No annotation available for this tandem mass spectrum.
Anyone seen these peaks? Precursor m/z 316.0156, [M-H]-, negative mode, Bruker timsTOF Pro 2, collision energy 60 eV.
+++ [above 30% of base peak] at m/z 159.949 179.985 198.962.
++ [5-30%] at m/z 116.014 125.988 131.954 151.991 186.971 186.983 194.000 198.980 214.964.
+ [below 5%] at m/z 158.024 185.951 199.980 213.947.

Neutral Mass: 317.0222
Precursor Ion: C13H12Cl2NO4-
Fragments: 198.962 C8H3Cl2NO-, 194.000 C9H5ClNO2-, 186.971 C8H5Cl2O-, 179.985 C8H3ClNO2-, 159.949 C6H2Cl2O-
Formula: C13H13Cl2NO4
Rdbe: 7
Groups: carboxylic acid, amide, methoxy, benzene ring, aryl chloride
Smiles: COc1c(Cl)cc(C(=O)N(CC(=O)O)C2CC2)cc1Cl
